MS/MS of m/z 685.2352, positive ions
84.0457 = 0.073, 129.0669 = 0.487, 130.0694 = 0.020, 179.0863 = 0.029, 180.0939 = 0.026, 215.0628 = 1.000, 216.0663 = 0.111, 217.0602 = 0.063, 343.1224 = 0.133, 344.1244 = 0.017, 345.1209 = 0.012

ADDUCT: [2M+H]+
FORMULA: C19H19ClN2O2
FRAGMENTS: 215.0628 C14H12Cl+, 129.0669 C5H9N2O2+, 84.0457 C4H6NO+
RDBE: 11
SMILES: O=C1CCC(C(=O)NC(Cc2ccccc2Cl)c2ccccc2)N1
INSTRUMENT: Bruker timsTOF Pro 2
COLLISION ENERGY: 40 eV
CCS: 248.6
